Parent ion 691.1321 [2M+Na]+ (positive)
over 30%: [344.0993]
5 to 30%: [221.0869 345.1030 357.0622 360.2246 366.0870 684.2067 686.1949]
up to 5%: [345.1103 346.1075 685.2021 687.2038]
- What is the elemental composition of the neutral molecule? C16H15ClN2O4
- Which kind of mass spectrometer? Bruker timsTOF Pro 2
- CE: 20 eV
